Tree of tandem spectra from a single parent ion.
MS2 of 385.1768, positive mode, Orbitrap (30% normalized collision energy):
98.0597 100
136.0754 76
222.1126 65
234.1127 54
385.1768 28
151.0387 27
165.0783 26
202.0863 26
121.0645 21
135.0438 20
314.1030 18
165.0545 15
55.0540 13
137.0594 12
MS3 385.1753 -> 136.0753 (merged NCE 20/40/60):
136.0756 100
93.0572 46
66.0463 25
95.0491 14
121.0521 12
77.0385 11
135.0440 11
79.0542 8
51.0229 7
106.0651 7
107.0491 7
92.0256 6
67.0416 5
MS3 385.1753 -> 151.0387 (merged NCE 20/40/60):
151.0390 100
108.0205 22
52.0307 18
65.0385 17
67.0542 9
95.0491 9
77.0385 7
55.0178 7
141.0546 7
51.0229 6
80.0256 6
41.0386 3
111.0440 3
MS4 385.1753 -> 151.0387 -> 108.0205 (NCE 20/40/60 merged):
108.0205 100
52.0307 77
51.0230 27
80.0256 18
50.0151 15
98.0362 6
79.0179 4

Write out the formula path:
C21H25N2O5+ -(C13H15NO4)-> C8H10NO+
C21H25N2O5+ -(C13H18N2O2)-> C8H7O3+ -(C2H3O)-> C6H4O2+
Q: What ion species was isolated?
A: [M+H]+
Q: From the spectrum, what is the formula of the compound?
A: C21H24N2O5
Q: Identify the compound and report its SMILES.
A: COc1ccc(NC(=O)COc2ccc(C(=O)N3CCCC3)cc2OC)cc1
